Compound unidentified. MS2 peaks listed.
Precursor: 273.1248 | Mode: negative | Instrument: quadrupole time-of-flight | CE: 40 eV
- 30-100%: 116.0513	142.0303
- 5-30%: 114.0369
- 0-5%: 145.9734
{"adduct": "[M-H]-", "formula": "C15H18N2O3", "smiles": "COC1CC(CO)N(C(=O)Cc2ccc(C#N)cc2)C1"}
